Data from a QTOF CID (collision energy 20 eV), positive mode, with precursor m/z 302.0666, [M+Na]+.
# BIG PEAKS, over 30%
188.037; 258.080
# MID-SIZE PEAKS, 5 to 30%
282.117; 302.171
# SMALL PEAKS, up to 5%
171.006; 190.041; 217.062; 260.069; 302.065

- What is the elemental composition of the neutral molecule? C10H17NO6S
- Annotate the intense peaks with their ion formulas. 188.037 C7H10NO3S+
- Canonical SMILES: COC1CS(=O)(=O)CC1NC(=O)C(C)(C)C(=O)O
- Compound: 2-[(4-methoxy-1,1-dioxo-1lambda6-thiolan-3-yl)carbamoyl]-2,2-dimethylacetic acid
